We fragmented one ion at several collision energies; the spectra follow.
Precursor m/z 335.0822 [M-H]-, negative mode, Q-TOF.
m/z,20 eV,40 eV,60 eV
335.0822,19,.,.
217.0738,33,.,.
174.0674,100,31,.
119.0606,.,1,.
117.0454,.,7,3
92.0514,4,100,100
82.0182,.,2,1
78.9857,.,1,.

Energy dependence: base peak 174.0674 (C9H8N3O-) at low CE -> 92.0514 (C6H6N-) at high CE.
Q: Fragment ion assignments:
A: 217.0738 C10H9N4O2-; 174.0674 C9H8N3O-; 92.0514 C6H6N-
Q: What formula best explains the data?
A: C14H16N4O4S
Q: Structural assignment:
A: O=C(NC1CCS(=O)(=O)C1)C1=NN(c2ccccc2)C(=O)CN1
